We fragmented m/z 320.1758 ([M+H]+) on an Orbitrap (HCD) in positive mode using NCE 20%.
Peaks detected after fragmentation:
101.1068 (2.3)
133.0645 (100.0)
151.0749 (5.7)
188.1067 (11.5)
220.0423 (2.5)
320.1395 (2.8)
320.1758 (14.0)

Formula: C20H21N3O
Putative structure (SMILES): Cc1nc2ccccc2n1C1CN(Cc2ccc3c(c2)CCO3)C1
